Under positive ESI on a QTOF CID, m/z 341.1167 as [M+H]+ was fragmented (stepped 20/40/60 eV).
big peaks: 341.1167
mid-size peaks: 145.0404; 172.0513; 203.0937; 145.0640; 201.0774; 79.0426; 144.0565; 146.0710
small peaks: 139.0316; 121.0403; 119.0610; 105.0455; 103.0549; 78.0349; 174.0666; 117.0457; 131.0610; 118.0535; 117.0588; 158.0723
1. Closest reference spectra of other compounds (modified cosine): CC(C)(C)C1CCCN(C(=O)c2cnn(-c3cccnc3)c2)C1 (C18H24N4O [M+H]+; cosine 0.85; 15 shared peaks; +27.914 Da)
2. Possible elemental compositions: C18H17ClN4O (+1.0 ppm), C17H17N4O2P (+1.5 ppm), C17H22Cl2N2O (-4.4 ppm), C14H21N4O2PS (-8.4 ppm); 85 CHNOPSFCl formulas within 10 ppm
3. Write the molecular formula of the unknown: C18H17ClN4O
4. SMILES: CC(c1ccccc1Cl)N(C)C(=O)c1cnn(-c2cccnc2)c1
